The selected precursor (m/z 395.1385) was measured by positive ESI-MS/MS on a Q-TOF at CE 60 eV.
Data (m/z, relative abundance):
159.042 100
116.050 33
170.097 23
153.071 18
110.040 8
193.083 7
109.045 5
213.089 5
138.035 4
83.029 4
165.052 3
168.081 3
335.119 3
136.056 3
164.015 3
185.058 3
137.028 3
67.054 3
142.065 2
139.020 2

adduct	[M+H]+
formula	C20H18F4N2O2
smiles	NC(=O)c1cc(NC(=O)C2(c3cccc(C(F)(F)F)c3)CCCC2)ccc1F
